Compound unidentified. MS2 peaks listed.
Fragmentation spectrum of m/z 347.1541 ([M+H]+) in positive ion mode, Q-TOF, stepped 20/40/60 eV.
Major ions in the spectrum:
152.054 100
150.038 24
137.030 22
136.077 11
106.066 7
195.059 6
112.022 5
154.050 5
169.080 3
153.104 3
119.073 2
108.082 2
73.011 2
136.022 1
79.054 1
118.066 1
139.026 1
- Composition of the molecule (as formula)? C17H22N4O2S
- Which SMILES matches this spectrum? COc1nc(C)ccc1CNC(=O)NC(c1ncc(C)s1)C1CC1
